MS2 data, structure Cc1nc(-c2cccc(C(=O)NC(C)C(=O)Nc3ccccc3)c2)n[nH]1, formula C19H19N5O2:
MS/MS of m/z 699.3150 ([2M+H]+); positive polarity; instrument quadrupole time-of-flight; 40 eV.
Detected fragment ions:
mass/charge	186.0667	229.1025	229.1096	257.1036	257.1076
RA	43	8	48	100	30
